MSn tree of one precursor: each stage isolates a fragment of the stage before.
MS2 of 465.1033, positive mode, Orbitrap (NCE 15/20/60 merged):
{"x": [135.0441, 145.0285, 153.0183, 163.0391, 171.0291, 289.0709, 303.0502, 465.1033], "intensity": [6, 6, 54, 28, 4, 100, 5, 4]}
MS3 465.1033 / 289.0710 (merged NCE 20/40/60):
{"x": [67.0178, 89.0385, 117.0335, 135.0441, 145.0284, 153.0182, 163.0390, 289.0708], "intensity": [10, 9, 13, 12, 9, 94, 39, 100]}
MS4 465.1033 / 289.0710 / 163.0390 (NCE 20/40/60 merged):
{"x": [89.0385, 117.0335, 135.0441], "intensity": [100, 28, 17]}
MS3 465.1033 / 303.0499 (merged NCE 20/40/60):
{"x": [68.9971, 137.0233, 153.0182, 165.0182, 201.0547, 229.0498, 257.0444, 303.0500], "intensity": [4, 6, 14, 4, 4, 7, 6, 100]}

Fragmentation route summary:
C21H21O12+, minus C6H8O6 gives C15H13O6+, minus C6H6O3 gives C9H7O3+
C21H21O12+, minus C6H10O5 gives C15H11O7+
- Anyone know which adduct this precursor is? [M+H]+
- Suggest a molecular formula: C21H20O12
- Identify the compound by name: Eriodictyol 7-O-glucuronide
- Which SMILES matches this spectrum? O=C1CC(c2ccc(O)c(O)c2)Oc2cc(OC3OC(C(=O)O)C(O)C(O)C3O)cc(O)c21
